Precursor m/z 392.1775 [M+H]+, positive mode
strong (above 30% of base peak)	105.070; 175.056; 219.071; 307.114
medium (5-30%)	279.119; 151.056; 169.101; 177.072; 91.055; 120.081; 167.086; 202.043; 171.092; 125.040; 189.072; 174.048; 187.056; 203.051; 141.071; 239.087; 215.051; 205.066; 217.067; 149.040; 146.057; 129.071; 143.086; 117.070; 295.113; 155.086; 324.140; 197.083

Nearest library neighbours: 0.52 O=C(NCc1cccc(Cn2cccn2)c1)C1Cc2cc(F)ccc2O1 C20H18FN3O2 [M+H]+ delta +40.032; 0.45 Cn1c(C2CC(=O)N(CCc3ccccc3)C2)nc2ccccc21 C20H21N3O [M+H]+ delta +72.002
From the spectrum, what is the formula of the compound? C23H22FN3O2
Marker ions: 91.055 = benzyl/tropylium
functional_groups: amide, benzene ring, imidazole, aryl fluoride
Connectivity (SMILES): O=C(NCc1cccc(Cn2ccnc2)c1)C1CC12CCOc1ccc(F)cc12
MS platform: Bruker timsTOF Pro 2
Which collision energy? 40 eV
CCS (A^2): 186.6
